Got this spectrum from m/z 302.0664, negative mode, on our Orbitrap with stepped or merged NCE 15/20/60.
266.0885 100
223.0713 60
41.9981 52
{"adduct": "[M+Cl]-", "candidate_formulas": "C10H19ClFN3S (-0.8 ppm), C10H13N5O4 (+0.9 ppm), C8H15F2N5OS (+1.7 ppm), C12H20Cl2FN (+4.9 ppm), C13H12F3N3 (-5.0 ppm); 8 CHNOPSFCl formulas within 5 ppm", "formula": "C10H13N5O4", "precursor_ion": "C10H13ClN5O4-", "fragments": "266.0885 C10H12N5O4-; 223.0713 C10H11N2O4-; 41.9981 CNO-", "diagnostic_ions": "41.9981 = cyanate", "smiles": "Cc1cn(C2CC(N=[N+]=[N-])C(CO)O2)c(=O)[nH]c1=O", "name": "zidovudine [azt]"}
